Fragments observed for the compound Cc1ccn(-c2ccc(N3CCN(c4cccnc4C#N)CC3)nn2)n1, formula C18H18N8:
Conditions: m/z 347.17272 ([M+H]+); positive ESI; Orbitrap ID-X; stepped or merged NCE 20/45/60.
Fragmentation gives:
INTENSE: 347.17239 | MODERATE: 83.06009,146.07106,202.10869 | FAINT: 119.06006,120.05533,185.08208,228.12454
